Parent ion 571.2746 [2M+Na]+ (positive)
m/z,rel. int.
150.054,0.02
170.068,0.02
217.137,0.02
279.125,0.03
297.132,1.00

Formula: C14H18N4O2
Fragments: 297.132 C14H18N4NaO2+
Smiles: CCc1cccnc1-c1noc(C2OCCC2CN)n1
Instrument: Bruker timsTOF Pro 2
Collision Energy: 40 eV
Ccs: 230.3
